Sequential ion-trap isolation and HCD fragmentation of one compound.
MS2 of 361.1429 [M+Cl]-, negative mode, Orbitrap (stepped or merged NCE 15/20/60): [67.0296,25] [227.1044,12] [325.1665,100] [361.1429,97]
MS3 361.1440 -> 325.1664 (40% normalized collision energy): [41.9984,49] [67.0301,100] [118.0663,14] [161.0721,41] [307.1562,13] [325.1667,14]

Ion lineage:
C18H22ClN4O2- -(ClH)-> C18H21N4O2-
FORMULA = C18H22N4O2
SMILES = O=C(NC1CC(Cn2cccn2)CC1O)c1ccnc2c1CCC2
